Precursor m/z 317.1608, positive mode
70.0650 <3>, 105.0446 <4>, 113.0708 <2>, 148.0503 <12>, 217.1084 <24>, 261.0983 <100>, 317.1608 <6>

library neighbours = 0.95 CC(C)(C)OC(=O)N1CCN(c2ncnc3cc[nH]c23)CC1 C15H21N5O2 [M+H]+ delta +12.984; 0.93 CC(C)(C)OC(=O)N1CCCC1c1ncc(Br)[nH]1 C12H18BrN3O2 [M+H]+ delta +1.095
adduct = [M+H]+
formula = C16H20N4O3
fragments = 261.0983 C12H13N4O3+; 217.1084 C11H13N4O+; 148.0503 C7H6N3O+; 105.0446 C6H5N2+; 70.0650 C4H8N+
groups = carbamate, pyridine, pyrrolidine
smiles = CC(C)(C)OC(=O)N1CCCC1c1nc(-c2ccncc2)no1
instrument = Orbitrap ID-X
collision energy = NCE 30%
